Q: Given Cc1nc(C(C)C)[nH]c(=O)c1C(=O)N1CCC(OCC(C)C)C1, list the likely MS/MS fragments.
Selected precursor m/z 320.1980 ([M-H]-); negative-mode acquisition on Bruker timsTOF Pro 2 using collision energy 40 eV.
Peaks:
strong (>30%): 151.0883 177.0673 246.1254
medium (5-30%): 71.0508 150.0801 228.1138 320.1988
weak (<5%): 122.0851
